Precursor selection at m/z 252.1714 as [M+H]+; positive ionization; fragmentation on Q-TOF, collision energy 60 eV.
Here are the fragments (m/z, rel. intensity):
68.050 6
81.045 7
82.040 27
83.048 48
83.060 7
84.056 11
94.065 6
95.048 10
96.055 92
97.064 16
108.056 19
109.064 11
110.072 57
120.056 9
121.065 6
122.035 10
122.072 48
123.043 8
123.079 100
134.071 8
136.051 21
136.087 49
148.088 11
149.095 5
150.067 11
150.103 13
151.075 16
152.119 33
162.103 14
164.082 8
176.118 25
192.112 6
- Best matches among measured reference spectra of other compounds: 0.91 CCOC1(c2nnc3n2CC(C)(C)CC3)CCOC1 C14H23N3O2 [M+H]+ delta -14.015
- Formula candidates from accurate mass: C10H22FN3O3 (-1.6 ppm), C13H21N3O2 (+3.0 ppm), C12H26ClNO2 (-4.3 ppm); 5 CHNOPSFCl formulas within 10 ppm
- Which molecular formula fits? C13H21N3O2
- Formula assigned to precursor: C13H22N3O2+
- Moieties: methoxy
- Structure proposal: COC1(c2nnc3n2CC(C)(C)CC3)CCOC1
